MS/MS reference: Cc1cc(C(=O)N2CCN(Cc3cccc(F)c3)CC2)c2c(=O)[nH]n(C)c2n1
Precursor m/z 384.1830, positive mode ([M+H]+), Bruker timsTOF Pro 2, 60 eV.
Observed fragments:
83.0294 <0.135> / 106.0529 <0.115> / 107.0608 <0.194> C6H7N2+ / 109.0451 <1.000> C7H6F+
134.0719 <0.262> / 162.0671 <0.332> / 189.0780 <0.299> / 190.0657 <0.126> C11H9FNO+
Collision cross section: 189.9
